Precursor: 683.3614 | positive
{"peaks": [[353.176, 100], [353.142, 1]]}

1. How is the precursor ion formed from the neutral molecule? [2M+Na]+
2. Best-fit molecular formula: C18H23FN4O
3. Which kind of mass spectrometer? Bruker timsTOF Pro 2
4. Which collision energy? 60 eV
5. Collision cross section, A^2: 252.1
